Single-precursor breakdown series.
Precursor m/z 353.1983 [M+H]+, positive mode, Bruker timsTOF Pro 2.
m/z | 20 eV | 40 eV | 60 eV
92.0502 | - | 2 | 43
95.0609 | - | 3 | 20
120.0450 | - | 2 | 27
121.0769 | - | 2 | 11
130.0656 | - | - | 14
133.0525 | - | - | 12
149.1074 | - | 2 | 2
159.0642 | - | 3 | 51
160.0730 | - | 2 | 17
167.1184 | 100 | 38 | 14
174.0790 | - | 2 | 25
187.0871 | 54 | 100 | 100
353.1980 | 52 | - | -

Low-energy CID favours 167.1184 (C9H15N2O+), whereas high-energy CID favours 187.0871 (C11H11N2O+).
Assign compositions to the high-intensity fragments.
187.0871 C11H11N2O+, 174.0790 C10H10N2O+, 167.1184 C9H15N2O+, 130.0656 C9H8N+, 121.0769 C7H9N2+, 120.0450 C7H6NO+, 95.0609 C5H7N2+, 92.0502 C6H6N+
Chemical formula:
C20H24N4O2
Translate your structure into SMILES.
Cn1nccc1C1OCCCC1CNc1ccc2nc(C3CC3)oc2c1
